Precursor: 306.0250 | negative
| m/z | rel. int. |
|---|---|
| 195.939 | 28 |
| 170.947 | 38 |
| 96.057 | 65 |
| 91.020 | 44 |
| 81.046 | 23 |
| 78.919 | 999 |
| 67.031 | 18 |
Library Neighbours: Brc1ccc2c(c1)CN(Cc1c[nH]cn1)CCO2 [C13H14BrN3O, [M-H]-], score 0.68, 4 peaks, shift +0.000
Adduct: [M-H]-
Neutral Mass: 307.0320
Formula: C13H14BrN3O
Diagnostic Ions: 78.919 = bromide
Smiles: Brc1cccc2c1OCCC2NCc1cc[nH]n1
Instrument: Bruker timsTOF Pro 2
Collision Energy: 60 eV
Ccs: 164.0
